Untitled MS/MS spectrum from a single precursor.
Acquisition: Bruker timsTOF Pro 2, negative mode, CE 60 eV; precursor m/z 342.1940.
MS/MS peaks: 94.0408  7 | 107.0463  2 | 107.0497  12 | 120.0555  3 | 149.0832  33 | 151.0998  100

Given [M-H]-, one obtains M = 342.1940 + 1.0073 = 343.2013 Da.
formula_candidates=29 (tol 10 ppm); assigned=C18H25N5O2; error=+1.3 ppm; rdbe=9
Fragment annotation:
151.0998 C7H11N4-, loss of C11H13NO2
149.0832 C7H9N4-, loss of C11H15NO2
120.0555 C6H6N3-, loss of C12H18N2O2
107.0497 C7H7O-, loss of C11H17N5O
94.0408 C4H4N3-, loss of C14H20N2O2
These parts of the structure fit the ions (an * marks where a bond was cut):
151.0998 *N1CCC(c2nnc[nH]2)CC1
149.0832 *N1CCC(c2nnc[nH]2)CC1
Name: N-[1-(2-methoxy-5-methylphenyl)ethyl]-4-(4H-1,2,4-triazol-3-yl)piperidine-1-carboxamide; Formula: C18H25N5O2; SMILES: COc1ccc(C)cc1C(C)NC(=O)N1CCC(c2nnc[nH]2)CC1
